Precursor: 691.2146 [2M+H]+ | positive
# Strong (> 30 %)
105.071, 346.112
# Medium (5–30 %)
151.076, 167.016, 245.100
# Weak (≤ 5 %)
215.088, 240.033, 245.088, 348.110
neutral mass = 345.1035
formula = C18H19NO4S
fragments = 346.112 C18H20NO4S+, 167.016 C8H7O2S+, 105.071 C8H9+
groups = carboxylic acid, amide, benzene ring, thiophene
smiles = Cc1ccc(CN(CC(=O)O)C(=O)c2cc3c(s2)CCOC3)cc1
name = 2-{N-[(4-methylphenyl)methyl]-1-{4H,6H,7H-thieno[3,2-c]pyran-2-yl}formamido}acetic acid
instrument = Bruker timsTOF Pro 2
collision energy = stepped 20/40/60 eV
ccs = 260.2
